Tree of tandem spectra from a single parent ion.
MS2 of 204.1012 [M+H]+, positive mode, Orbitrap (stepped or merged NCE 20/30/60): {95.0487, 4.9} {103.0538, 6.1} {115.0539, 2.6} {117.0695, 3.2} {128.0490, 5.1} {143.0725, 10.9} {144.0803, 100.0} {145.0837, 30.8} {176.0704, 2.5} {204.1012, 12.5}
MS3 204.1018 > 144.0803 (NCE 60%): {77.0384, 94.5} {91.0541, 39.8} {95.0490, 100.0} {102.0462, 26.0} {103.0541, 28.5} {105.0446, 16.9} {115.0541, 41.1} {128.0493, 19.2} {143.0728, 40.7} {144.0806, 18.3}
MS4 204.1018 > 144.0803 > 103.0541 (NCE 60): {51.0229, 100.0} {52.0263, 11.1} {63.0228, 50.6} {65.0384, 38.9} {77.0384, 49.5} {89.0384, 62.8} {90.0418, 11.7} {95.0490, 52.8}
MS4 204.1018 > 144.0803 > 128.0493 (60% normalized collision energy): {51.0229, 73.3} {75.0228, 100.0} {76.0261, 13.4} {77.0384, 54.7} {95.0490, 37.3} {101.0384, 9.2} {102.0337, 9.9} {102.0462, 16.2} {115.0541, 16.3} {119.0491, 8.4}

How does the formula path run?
C12H14NO2+ -(C2H4O2)-> C10H10N+ -(C2H3N)-> C8H7+
C12H14NO2+ -(C2H4O2)-> C10H10N+ -(CH4)-> C9H6N+
Formula: C12H13NO2
Smiles: Cn1cc(CCC(=O)O)c2ccccc21
